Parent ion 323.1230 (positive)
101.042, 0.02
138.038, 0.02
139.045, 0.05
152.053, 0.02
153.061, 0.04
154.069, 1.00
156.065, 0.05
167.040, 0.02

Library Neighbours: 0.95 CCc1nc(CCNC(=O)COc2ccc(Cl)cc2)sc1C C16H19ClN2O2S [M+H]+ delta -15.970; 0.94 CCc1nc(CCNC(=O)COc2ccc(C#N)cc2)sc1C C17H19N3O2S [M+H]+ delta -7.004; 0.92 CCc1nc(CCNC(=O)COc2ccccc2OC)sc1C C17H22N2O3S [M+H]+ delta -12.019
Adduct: [M+H]+
Neutral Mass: 322.1151
Formula: C16H19FN2O2S
Precursor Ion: C16H20FN2O2S+
Smiles: CCc1nc(CCNC(=O)COc2ccccc2F)sc1C
Instrument: Bruker timsTOF Pro 2
Collision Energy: 40 eV
Ccs: 176.1
